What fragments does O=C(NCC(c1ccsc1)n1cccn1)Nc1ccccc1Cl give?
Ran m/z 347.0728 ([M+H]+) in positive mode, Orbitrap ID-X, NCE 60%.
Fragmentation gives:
MAJOR (over 30%)	126.0370	99.0261	93.0571
MODERATE (5 to 30%)	97.0105	152.0164	69.0445
MINOR (up to 5%)	134.0058	128.0260	65.0384	82.0649
